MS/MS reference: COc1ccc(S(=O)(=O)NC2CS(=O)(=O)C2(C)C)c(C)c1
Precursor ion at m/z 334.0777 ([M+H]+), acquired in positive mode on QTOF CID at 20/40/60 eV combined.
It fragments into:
121.065|100
185.028|84
77.039|28
91.055|24
137.060|22
106.043|8
187.026|6
270.117|5
106.040|5
84.081|4
122.075|4
270.100|4
